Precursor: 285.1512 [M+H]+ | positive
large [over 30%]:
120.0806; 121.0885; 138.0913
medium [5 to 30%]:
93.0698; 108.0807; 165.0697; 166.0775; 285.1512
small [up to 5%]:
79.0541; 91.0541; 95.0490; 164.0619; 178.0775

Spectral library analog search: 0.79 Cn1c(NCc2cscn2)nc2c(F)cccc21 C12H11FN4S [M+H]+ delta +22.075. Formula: C16H17FN4. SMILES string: n1c(NCc2ccc(C)c(C)n2)n(C)c2cc(F)ccc12. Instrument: Orbitrap ID-X. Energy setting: 45% (normalized).
